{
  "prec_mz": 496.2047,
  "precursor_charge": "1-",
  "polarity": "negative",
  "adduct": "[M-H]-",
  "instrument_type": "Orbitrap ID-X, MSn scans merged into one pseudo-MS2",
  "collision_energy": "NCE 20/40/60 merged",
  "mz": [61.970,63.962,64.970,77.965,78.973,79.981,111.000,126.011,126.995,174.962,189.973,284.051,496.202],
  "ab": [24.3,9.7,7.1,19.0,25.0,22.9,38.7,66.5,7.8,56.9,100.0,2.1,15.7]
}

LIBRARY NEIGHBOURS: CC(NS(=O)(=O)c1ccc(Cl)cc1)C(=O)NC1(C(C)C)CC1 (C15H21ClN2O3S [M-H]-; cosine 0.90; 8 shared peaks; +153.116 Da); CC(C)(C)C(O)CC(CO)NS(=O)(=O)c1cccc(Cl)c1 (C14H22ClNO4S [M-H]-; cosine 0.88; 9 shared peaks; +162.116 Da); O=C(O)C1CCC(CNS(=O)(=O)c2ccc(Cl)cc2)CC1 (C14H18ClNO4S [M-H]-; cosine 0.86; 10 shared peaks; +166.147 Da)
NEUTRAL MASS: 497.2115
FORMULA: C24H36ClN3O4S
GROUPS: amide, sulfonamide, benzene ring, piperidine, aryl chloride
SMILES: CC(C)C(NC(=O)C1CCC(CNS(=O)(=O)c2ccc(Cl)cc2)CC1)C(=O)N1CCCCC1
